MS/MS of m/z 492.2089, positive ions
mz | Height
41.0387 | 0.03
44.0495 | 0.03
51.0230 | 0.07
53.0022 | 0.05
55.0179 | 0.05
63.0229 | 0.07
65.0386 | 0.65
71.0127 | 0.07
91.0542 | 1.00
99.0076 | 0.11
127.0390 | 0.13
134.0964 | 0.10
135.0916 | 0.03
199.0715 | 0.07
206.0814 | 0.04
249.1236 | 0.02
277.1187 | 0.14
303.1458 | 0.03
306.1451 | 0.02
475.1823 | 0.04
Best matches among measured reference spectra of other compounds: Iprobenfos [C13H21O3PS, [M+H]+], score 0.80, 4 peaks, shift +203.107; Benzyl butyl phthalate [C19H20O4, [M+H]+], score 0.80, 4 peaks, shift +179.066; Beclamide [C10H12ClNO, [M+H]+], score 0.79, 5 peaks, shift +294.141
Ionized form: [M+H]+
Possible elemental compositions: C22H29N5O8 (0.0 ppm), C18H33F4N5O2S2 (+0.9 ppm), C19H33ClF3N3O6 (+1.3 ppm), C14H33N7O10S (+1.3 ppm), C21H40Cl2FNO4S (-4.7 ppm); 125 CHNOPSFCl formulas within 5 ppm
Which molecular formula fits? C22H29N5O8
Tentative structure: CCOC(=O)C=CC(=O)N(CC(N)=O)NC(=O)C(C)NC(=O)C(C)NC(=O)OCc1ccccc1
Which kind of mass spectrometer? Orbitrap ID-X, MSn scans merged into one pseudo-MS2
CE: merged NCE 15/20/40/60
